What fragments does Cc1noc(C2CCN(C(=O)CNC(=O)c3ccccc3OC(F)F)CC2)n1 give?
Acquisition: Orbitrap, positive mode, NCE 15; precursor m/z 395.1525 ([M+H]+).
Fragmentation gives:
strong (>30%): 168.1132 [C8H14N3O+]
medium (5-30%): 169.0050 228.0471 [C10H8F2NO3+]
